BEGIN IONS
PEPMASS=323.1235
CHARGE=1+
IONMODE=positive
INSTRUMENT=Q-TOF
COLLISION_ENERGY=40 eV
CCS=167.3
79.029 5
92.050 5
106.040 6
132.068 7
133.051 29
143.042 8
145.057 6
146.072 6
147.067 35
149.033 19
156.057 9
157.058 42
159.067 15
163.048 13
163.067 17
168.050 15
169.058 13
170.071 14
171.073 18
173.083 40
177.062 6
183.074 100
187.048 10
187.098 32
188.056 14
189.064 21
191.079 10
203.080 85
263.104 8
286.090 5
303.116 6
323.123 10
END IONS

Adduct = [M+H]+
Formula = C14H13F3N6
Name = 3-{3-[5-(trifluoromethyl)-1H-imidazol-2-yl]piperidin-1-yl}pyrazine-2-carbonitrile
Smiles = c1nc(C2CCCN(c3nccnc3C#N)C2)[nH]c1C(F)(F)F
